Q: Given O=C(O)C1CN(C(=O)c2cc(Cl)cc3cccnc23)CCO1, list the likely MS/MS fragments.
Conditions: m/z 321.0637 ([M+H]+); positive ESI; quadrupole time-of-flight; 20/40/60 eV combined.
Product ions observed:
INTENSE: 162.011 190.007 321.064
MODERATE: 127.043 208.017
FAINT: 126.034
Collision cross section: 165.7
